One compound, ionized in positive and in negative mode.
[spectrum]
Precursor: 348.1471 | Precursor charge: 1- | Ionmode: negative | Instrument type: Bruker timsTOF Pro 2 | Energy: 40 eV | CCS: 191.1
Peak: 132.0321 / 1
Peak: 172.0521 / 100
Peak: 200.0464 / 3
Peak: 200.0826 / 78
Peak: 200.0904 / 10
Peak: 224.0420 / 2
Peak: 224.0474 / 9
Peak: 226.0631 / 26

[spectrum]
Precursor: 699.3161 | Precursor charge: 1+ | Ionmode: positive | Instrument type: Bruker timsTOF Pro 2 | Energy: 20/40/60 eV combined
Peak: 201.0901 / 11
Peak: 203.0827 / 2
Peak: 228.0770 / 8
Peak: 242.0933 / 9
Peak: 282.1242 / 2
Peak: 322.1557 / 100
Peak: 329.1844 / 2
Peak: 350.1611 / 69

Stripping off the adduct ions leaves 349.1544 from 348.1471 as [M-H]-, 349.1544 from 699.3161 as [2M+H]+.
FORMULA	C19H19N5O2
FRAGMENTS	from the [M-H]- precursor, 226.0631 C12H8N3O2-, 200.0826 C11H10N3O-, 172.0521 C9H6N3O-
SMILES	C#CCCC1(CCC(=O)Nc2ccc3nc4n(c(=O)c3c2)CCC4)N=N1
